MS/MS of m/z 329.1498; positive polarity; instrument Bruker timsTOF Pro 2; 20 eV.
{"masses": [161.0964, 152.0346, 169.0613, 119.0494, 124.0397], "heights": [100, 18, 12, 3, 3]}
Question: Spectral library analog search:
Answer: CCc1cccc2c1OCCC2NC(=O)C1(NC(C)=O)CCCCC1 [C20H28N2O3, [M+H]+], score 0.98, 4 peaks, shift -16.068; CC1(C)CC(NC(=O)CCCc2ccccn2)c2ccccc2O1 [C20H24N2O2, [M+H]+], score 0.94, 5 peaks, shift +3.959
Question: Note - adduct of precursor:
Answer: [M+H]+
Question: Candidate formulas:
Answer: C18H20N2O4 (+0.7 ppm), C14H24F3O3P (+3.1 ppm), C12H21N6O3P (+3.8 ppm); 52 CHNOPSFCl formulas within 10 ppm
Question: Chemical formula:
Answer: C18H20N2O4
Question: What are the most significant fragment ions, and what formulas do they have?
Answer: 169.0613 C7H9N2O3+; 161.0964 C11H13O+; 152.0346 C7H6NO3+; 119.0494 C8H7O+
Question: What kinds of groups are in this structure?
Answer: amide, benzene ring, furan
Question: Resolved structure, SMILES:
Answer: c1(C(=O)NC2CC(C)(C)Oc3ccccc32)ccoc1CC(N)=O
Question: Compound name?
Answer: 2-(carbamoylmethyl)-N-(2,2-dimethyl-3,4-dihydro-2H-1-benzopyran-4-yl)furan-3-carboxamide
